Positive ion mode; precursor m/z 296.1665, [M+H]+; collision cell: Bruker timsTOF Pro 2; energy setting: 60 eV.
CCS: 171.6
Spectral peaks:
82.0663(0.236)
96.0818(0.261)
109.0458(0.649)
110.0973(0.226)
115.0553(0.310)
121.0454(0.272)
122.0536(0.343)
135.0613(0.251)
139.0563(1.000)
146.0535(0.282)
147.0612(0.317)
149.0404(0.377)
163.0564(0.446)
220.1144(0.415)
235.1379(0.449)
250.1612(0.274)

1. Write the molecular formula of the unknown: C16H22FNO3
2. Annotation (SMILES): O=C(N1CCC(c2cccc(OC)c2F)CC1)C(C)(C)O
3. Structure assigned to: 1-[4-(2-fluoro-3-methoxyphenyl)piperidin-1-yl]-2-hydroxy-2-methylpropan-1-one
